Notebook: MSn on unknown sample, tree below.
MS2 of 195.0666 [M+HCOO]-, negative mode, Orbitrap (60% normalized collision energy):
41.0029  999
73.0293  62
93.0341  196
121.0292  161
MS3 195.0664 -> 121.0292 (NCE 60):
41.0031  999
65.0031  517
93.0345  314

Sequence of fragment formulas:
C10H11O4- -(C3H6O2)-> C7H5O2-
formula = C9H10O2
np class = Shikimates and Phenylpropanoids / Phenylpropanoids (C6-C3) / Cinnamic acids and derivatives
smiles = C=CCc1ccc(O)c(O)c1
name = 4-Allylpyrocatechol
